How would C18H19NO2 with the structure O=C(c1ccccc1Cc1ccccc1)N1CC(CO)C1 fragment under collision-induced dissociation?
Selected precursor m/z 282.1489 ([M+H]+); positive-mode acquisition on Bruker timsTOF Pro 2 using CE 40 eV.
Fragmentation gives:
| m/z | rel. int. | ion |
|---|---|---|
| 91.0543 | 461 | C7H7+ |
| 119.0496 | 165 | C8H7O+ |
| 146.0605 | 987 | C9H8NO+ |
| 165.0701 | 115 | C13H9+ |
| 167.0861 | 160 | C13H11+ |
| 177.0704 | 884 | C14H9+ |
| 194.0732 | 364 | C14H10O+ |
| 195.0809 | 999 | C14H11O+ |
Collision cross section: 163.1
